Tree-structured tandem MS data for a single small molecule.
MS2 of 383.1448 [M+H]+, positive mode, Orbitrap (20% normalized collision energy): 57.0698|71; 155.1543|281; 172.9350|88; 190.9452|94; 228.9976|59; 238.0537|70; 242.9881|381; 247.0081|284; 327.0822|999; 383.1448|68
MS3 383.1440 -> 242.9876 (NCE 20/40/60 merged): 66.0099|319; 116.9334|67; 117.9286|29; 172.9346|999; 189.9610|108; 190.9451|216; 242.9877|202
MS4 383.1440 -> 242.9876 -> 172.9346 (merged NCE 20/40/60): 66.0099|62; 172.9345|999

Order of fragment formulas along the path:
C17H28BrN4O+ -(C10H20)-> C7H8BrN4O+ -(C3H6N2)-> C4H2BrN2O+
Elemental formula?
C17H27BrN4O
Output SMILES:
CCC(CC)CN(CCC#N)C(=O)c1nn(C(C)(C)C)cc1Br
